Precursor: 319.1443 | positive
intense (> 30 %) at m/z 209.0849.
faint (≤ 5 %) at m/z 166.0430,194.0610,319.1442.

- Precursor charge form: [M+H]+
- Monoisotopic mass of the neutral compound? 318.1360
- Which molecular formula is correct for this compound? C15H19ClN6
- Major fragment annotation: 209.0849 C11H14ClN2+
- Key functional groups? tertiary amine, aniline nitrogen, benzene ring, piperazine, aryl chloride
- Annotated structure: Clc1cccc(N2CCN(Cc3nnnn3C3CC3)CC2)c1
- Best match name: 1-(3-chlorophenyl)-4-[(1-cyclopropyl-1H-1,2,3,4-tetrazol-5-yl)methyl]piperazine
- Instrument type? Bruker timsTOF Pro 2
- Which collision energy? 20 eV
